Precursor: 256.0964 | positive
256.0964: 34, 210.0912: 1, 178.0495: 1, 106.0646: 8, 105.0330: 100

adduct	[M+H]+
neutral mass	255.0895
candidate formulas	C15H13NO3 (-1.6 ppm), C10H22ClNS2 (+3.5 ppm), C8H13N7OS (-4.3 ppm), C8H10FN7O2 (+4.4 ppm); 12 CHNOPSFCl formulas within 5 ppm
formula	C15H13NO3
fragments	106.0646 C7H8N+; 105.0330 C7H5O+
diagnostic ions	105.0330 = benzoyl
class	Carbonyl compounds
smiles	O=C(c1ccccc1)c1ccc2n1CCC2C(=O)O
name	Ketorolac
instrument	Orbitrap ID-X
collision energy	NCE 20
